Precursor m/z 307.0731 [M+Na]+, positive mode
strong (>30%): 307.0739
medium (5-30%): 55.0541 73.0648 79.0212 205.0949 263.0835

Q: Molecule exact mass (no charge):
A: 284.0831
Q: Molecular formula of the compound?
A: C12H16N2O4S
Q: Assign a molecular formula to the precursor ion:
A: C12H16N2NaO4S+
Q: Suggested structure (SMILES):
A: O1CCCCC1C(=O)NCCc1nc(C(=O)O)cs1
Q: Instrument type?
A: Orbitrap ID-X, MSn scans merged into one pseudo-MS2
Q: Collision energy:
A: merged NCE 20/30/40/60
